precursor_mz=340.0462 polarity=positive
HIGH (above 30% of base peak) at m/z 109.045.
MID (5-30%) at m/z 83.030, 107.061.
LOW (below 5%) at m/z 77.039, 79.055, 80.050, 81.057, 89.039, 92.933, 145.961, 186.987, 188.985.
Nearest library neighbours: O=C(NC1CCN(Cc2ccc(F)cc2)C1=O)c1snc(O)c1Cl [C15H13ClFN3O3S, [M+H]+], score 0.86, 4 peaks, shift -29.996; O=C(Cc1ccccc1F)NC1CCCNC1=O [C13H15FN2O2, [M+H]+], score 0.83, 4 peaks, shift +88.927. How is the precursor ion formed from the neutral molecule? [M+H]+. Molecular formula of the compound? C14H15BrFN3O. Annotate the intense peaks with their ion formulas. 186.987 C6H8BrN2+; 109.045 C7H6F+. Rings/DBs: 8. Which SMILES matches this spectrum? Cc1nn(CC(=O)NCc2ccccc2F)c(C)c1Br. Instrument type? Bruker timsTOF Pro 2. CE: 60 eV. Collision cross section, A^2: 172.2.
